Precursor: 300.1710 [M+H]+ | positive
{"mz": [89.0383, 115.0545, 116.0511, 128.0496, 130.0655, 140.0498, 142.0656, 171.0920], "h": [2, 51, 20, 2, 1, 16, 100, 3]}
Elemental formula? C17H21N3O2. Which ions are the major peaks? 171.0920 C11H11N2+, 142.0656 C10H8N+, 140.0498 C10H6N+. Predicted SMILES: C(NCc1ccc2ccccc2n1)C1(C(N)=O)CCOCC1. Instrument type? Bruker timsTOF Pro 2. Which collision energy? 60 eV. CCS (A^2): 168.2.
